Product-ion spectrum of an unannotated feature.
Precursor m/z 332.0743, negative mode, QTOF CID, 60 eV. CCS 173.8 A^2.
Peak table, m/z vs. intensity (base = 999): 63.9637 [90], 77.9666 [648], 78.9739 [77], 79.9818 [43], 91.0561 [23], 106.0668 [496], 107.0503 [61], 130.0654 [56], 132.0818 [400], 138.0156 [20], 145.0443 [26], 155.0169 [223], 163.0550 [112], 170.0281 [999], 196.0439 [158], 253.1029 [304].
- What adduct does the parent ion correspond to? [M-H]-
- Elemental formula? C12H19N3O4S2
- Which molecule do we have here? 4-(4-methylbenzenesulfonamido)piperidine-1-sulfonamide
- Connectivity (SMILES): C1CN(S(N)(=O)=O)CCC1NS(=O)(=O)c1ccc(C)cc1
